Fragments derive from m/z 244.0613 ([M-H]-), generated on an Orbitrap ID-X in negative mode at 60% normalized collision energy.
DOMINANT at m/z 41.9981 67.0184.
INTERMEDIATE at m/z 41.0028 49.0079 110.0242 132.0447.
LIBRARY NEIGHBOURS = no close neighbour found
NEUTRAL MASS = 245.0688
FORMULA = C13H11NO4
SMILES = Cc1ccc(C(=O)O)cc1NC(=O)c1ccco1
